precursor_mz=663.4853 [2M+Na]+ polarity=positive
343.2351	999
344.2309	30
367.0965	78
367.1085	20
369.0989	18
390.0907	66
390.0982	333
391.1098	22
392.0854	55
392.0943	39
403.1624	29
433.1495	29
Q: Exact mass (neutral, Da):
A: 320.2464
Q: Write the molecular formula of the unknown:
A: C19H32N2O2
Q: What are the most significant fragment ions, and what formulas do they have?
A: 343.2351 C19H32N2NaO2+
Q: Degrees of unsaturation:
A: 5
Q: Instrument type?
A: Bruker timsTOF Pro 2
Q: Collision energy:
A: 40 eV
Q: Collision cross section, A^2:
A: 272.2
